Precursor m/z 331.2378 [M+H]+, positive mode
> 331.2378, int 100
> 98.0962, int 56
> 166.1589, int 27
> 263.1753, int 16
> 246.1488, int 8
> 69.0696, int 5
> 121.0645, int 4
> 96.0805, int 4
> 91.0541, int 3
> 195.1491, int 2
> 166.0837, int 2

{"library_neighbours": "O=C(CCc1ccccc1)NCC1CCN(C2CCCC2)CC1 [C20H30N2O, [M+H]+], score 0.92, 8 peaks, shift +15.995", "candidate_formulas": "C20H30N2O2 (-0.6 ppm), C13H30N8S (-2.7 ppm), C13H27FN8O (+4.1 ppm), C17H31FN2O3 (-4.1 ppm); 7 CHNOPSFCl formulas within 5 ppm", "formula": "C20H30N2O2", "fragments": "263.1753 C15H23N2O2+, 246.1488 C15H20NO2+, 166.1589 C11H20N+, 121.0645 C8H9O+, 98.0962 C6H12N+, 96.0805 C6H10N+, 91.0541 C7H7+, 69.0696 C5H9+", "smiles": "Cc1cccc(OCC(=O)NCC2CCN(C3CCCC3)CC2)c1", "instrument": "Orbitrap ID-X, MSn scans merged into one pseudo-MS2", "collision_energy": "NCE 20/40/45/60 merged"}
